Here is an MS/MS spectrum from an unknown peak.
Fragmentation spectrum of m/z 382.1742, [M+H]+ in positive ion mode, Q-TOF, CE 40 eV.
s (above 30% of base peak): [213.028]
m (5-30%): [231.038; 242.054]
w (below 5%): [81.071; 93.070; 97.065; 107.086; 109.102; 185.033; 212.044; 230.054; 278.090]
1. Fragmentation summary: 242.054 C10H7F3N3O+; 213.028 C9H4F3N2O+; 185.033 C8H4F3N2+
2. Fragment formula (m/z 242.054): C10H7F3N3O+
3. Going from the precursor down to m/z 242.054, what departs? C9H16O
4. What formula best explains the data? C19H22F3N3O2
5. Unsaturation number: 9
6. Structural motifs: amide; pyridine; imidazole; trifluoromethyl
7. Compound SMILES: CC(C)C1N(C(=O)c2cccn3cc(C(F)(F)F)nc23)CC12CCOCC2
